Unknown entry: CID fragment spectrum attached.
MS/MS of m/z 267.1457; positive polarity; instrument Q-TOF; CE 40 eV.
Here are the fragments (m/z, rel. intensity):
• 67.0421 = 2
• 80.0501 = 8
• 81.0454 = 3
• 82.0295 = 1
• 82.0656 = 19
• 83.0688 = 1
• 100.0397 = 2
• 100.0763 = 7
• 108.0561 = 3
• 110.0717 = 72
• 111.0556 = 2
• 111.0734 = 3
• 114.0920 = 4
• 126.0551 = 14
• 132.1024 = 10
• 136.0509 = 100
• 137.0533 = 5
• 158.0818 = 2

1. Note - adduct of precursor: [M+H]+
2. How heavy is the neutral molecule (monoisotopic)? 266.1379
3. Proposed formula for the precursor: C12H19N4O3+
4. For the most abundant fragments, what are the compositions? 136.0509 C6H6N3O+; 110.0717 C5H8N3+; 82.0656 C5H8N+
5. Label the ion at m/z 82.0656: C5H8N+
6. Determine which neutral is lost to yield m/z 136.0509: C6H13NO2
7. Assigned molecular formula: C12H18N4O3
8. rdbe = 6
9. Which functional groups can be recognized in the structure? alcohol, methoxy, urea, pyrrolidine
10. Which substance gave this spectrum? (2S,4S)-2-(hydroxymethyl)-4-methoxy-N-(3-methylpyridazin-4-yl)pyrrolidine-1-carboxamide
11. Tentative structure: COC1CC(CO)N(C(=O)Nc2ccnnc2C)C1
